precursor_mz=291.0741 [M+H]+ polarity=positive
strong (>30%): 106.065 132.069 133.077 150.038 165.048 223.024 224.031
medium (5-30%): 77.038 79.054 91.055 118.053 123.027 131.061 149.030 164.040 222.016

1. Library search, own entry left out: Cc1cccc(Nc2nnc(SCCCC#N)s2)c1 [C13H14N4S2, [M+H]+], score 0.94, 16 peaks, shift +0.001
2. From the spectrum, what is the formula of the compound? C13H14N4S2
3. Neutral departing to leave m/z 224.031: C4H5N
4. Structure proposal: Cc1ccc(Nc2nnc(SCCCC#N)s2)cc1
5. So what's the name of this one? 4-({5-[(4-methylphenyl)amino]-1,3,4-thiadiazol-2-yl}sulfanyl)butanenitrile
6. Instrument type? Bruker timsTOF Pro 2
7. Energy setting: 40 eV
8. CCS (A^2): 165.7
